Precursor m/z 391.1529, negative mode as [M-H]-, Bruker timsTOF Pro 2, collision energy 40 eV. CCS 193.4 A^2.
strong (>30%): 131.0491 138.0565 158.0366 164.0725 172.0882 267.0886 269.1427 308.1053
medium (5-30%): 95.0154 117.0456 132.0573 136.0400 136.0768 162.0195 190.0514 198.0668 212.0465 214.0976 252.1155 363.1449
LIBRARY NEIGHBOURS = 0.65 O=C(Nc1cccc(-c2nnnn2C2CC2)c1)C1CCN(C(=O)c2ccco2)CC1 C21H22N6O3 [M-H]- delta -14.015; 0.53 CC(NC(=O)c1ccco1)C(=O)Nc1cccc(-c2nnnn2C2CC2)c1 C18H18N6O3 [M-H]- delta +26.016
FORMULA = C20H20N6O3
FRAGMENTS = 269.1427 C15H17N4O-; 164.0725 C9H10NO2-; 138.0565 C7H8NO2-; 136.0768 C8H10NO-; 131.0491 C9H7O-
RDBE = 14
NAME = (2S)-N-[3-(1-cyclopropyl-1H-1,2,3,4-tetrazol-5-yl)phenyl]-1-(furan-2-carbonyl)pyrrolidine-2-carboxamide
SMILES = O=C(Nc1cccc(-c2nnnn2C2CC2)c1)C1CCCN1C(=O)c1ccco1
